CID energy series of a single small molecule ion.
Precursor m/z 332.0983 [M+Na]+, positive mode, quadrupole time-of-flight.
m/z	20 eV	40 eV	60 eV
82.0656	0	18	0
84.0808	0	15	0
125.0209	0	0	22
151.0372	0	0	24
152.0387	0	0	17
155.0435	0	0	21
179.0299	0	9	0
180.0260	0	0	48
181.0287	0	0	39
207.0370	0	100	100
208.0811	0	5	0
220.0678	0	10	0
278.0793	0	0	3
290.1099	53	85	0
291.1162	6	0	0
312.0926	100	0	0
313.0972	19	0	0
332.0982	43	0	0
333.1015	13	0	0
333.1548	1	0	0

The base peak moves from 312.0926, C15H13F2N3NaO+, at the lowest energy to 207.0370, C10H5F2N2O+, at the highest.
1. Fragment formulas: 312.0926 C15H13F2N3NaO+; 290.1099 C15H14F2N3O+; 220.0678 C11H8F2N3+; 207.0370 C10H5F2N2O+; 84.0808 C5H10N+; 82.0656 C5H8N+
2. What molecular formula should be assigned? C15H14F3N3O
3. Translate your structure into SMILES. O=C(c1c[nH]nc1-c1c(F)cccc1F)N1CCCC1CF
4. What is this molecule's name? 3-(2,6-difluorophenyl)-4-[2-(fluoromethyl)pyrrolidine-1-carbonyl]-1H-pyrazole
